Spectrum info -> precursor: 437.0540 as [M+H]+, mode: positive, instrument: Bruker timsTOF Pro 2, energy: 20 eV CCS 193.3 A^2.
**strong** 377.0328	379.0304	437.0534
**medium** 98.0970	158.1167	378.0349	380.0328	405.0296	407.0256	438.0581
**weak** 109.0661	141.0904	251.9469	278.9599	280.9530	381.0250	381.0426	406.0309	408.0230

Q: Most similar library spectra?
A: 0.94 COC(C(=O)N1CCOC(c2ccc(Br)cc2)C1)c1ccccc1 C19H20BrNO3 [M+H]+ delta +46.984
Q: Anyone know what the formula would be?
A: C19H21BrN2O3S
Q: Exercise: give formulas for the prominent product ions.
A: 405.0296 C18H18BrN2O2S+, 377.0328 C17H18BrN2OS+, 158.1167 C8H16NO2+, 141.0904 C8H13O2+, 98.0970 C6H12N+
Q: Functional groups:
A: ester, amide, methoxy, benzene ring, thiazole, aryl bromide
Q: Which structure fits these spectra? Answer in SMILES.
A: C1CCCC(NC(=O)Cc2csc(-c3cccc(Br)c3)n2)(C(=O)OC)C1
